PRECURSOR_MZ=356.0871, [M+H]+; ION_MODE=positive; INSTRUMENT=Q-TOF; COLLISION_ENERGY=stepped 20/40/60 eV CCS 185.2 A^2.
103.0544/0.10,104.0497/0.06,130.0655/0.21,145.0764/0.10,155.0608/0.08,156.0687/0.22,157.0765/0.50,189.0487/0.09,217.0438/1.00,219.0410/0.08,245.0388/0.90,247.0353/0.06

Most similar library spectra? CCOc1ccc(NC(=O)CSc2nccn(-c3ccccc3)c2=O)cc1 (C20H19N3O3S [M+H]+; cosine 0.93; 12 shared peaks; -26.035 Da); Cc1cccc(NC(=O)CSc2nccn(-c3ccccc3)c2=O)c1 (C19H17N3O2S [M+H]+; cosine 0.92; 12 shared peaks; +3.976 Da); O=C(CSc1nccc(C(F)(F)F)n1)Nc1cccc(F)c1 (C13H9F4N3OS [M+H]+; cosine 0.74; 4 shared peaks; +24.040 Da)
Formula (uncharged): C18H14FN3O2S
Key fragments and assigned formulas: 245.0388 C12H9N2O2S+, 155.0608 C10H7N2+, 145.0764 C9H9N2+, 104.0497 C7H6N+
Structural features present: amide, thioether, benzene ring, aryl fluoride
Translate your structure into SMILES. O=C(CSc1nccn(-c2ccccc2)c1=O)Nc1ccccc1F
